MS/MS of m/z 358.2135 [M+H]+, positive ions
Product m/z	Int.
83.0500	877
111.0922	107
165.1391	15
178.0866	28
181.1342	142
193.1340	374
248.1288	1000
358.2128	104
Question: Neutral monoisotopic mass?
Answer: 357.2052
Question: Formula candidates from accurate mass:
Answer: C20H27N3O3 (+2.7 ppm), C16H31F3NO2P (+5.0 ppm), C15H33FNO5P (-5.1 ppm), C17H28F5NO (-8.1 ppm), C14H32ClN3O5 (+8.9 ppm); 41 CHNOPSFCl formulas within 10 ppm
Question: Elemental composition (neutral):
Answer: C20H27N3O3
Question: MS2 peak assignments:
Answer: 248.1288 C14H18NO3+, 193.1340 C11H17N2O+, 181.1342 C10H17N2O+, 111.0922 C6H11N2+, 83.0500 C5H7O+
Question: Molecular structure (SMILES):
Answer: Cc1ccc(OCC(=O)NCC2CCOC2c2c(C)nn(C)c2C)cc1
Question: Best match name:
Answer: 2-(4-methylphenoxy)-N-{[(2S,3R)-2-(1,3,5-trimethyl-1H-pyrazol-4-yl)oxolan-3-yl]methyl}acetamide
Question: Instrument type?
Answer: Bruker timsTOF Pro 2
Question: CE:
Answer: 20 eV
Question: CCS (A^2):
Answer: 181.5
